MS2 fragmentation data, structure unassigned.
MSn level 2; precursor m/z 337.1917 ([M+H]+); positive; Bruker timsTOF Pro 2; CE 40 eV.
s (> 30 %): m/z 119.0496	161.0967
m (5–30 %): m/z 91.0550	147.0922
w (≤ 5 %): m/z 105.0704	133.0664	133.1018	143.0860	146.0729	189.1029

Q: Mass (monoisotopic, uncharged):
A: 336.1838
Q: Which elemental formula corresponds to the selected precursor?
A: C21H25N2O2+
Q: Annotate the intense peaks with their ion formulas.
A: 189.1029 C11H13N2O+; 161.0967 C11H13O+; 147.0922 C9H11N2+; 119.0496 C8H7O+; 105.0704 C8H9+; 91.0550 C7H7+
Q: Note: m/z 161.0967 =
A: C11H13O+
Q: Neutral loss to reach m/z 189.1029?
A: C10H12O
Q: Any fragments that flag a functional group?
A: 91.0550 = benzyl/tropylium
Q: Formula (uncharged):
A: C21H24N2O2
Q: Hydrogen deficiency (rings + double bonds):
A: 11
Q: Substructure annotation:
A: amide; aniline nitrogen; benzene ring
Q: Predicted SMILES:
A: c1ccc(CNc2ccc3c(c2)CCN3C(C)=O)c2c1CC(C)(C)O2
Q: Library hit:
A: 1-(5-{[(2,2-dimethyl-2,3-dihydro-1-benzofuran-7-yl)methyl]amino}-2,3-dihydro-1H-indol-1-yl)ethan-1-one
